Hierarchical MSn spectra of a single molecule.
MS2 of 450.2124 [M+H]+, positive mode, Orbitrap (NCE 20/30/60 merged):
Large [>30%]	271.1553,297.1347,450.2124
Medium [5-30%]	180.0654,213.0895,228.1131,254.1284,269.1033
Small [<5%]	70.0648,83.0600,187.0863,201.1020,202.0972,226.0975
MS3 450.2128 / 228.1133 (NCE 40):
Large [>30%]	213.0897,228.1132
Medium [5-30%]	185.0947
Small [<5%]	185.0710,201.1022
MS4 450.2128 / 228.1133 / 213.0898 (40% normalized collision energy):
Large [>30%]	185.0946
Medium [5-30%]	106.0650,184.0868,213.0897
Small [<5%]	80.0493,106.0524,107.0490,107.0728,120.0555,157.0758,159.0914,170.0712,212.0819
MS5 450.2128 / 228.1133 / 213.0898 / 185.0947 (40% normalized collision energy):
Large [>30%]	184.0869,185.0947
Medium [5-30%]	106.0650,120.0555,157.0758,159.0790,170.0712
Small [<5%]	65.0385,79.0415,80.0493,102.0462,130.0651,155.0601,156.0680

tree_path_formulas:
C24H28N5O4+, minus C11H14N2O3 gives C13H14N3O+, minus CH3 gives C12H11N3O+, minus CO gives C11H11N3+
formula: C24H27N5O4
smiles: COc1ccc(-c2ccc(N3CCN(C(=O)Nc4cc(OC)cc(OC)c4)CC3)nn2)cc1
